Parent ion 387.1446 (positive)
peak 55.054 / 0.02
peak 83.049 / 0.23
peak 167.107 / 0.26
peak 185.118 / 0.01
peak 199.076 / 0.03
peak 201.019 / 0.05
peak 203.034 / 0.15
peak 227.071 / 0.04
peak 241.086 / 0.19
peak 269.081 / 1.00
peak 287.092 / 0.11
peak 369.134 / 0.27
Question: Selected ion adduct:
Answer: [M+H]+
Question: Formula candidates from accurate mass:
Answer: C21H22O7 (+2.0 ppm), C22H21ClF2N2 (+3.1 ppm), C12H27N4O6PS (-4.1 ppm); 63 CHNOPSFCl formulas within 5 ppm
Question: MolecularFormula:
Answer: C21H22O7
Question: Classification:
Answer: Furanocoumarins
Question: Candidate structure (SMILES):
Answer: CC=C(C)C(=O)OC(C)(C)C(O)COc1c2occc2cc2ccc(=O)oc12
Question: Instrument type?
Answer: Orbitrap ID-X
Question: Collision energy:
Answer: NCE 15
